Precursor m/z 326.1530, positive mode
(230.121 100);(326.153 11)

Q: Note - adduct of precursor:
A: [M+H]+
Q: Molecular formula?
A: C15H23N3O3S
Q: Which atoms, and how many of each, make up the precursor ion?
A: C15H24N3O3S+
Q: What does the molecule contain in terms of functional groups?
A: sulfone; tertiary amine; piperidine; pyrimidine
Q: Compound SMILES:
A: O=S1(=O)CCC(CN2CCC(COc3ncccn3)CC2)C1
Q: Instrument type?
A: Orbitrap ID-X
Q: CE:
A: 20% (normalized)
